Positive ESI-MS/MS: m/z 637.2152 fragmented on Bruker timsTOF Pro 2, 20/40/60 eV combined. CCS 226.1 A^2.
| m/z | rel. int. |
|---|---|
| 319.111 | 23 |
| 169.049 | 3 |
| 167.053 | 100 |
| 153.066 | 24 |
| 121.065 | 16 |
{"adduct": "[2M+H]+", "formula": "C16H18N2O3S", "smiles": "c1(O)cccnc1C(=O)N(C)C(C)c1ccc(S(C)=O)cc1"}
